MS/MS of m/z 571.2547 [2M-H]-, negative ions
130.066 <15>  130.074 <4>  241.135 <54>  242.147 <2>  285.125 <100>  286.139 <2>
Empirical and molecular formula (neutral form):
C16H18N2O3
What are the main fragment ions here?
285.125 C16H17N2O3-, 241.135 C15H17N2O-, 130.066 C9H8N-
Compute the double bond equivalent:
9
Annotated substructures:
carboxylic acid; amide; benzene ring; indole; piperidine
What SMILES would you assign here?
Cn1c(C(=O)N2CCCC(C(=O)O)C2)cc2ccccc21
Compound:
1-(1-methyl-1H-indole-2-carbonyl)piperidine-3-carboxylic acid
Which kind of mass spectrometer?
Bruker timsTOF Pro 2
Energy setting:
40 eV
Collision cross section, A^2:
219.2
